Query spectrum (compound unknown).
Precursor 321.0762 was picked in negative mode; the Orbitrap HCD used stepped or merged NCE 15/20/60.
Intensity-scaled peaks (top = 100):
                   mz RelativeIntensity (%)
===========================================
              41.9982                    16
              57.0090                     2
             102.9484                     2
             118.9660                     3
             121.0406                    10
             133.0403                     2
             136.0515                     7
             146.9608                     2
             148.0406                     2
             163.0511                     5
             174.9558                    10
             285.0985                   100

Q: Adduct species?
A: [M+Cl]-
Q: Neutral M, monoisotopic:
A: 286.1066
Q: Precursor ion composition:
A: C14H14ClN4O3-
Q: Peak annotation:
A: 285.0985 C14H13N4O3-, 163.0511 C8H7N2O2-, 136.0515 C6H6N3O-, 121.0406 C6H5N2O-, 41.9982 CNO-
Q: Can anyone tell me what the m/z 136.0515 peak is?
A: C6H6N3O-
Q: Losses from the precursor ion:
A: ClH (hydrogen chloride) to 285.0985
Q: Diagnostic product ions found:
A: 41.9982 = cyanate
Q: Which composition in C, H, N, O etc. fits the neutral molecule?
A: C14H14N4O3
Q: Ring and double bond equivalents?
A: 10
Q: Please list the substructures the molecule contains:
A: amide; alcohol; pyridine
Q: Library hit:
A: Pyridoxal isonicotinoyl hydrazone
Q: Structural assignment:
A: Cc1ncc(CO)c(C=NNC(=O)c2ccncc2)c1O
